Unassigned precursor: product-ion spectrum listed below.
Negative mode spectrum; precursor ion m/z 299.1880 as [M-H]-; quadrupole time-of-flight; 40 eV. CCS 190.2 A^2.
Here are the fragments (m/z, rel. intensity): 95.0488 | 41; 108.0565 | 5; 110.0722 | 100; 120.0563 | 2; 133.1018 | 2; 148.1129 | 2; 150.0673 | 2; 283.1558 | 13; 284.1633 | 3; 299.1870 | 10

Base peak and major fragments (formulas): 283.1558 C16H19N4O-, 110.0722 C5H8N3-, 108.0565 C5H6N3-. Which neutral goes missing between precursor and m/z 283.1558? CH4. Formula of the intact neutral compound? C17H24N4O. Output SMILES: Cc1cc(NC(=O)CNc2ccc(C(C)(C)C)cc2)n(C)n1. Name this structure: 2-[(4-tert-butylphenyl)amino]-N-(1,3-dimethyl-1H-pyrazol-5-yl)acetamide.
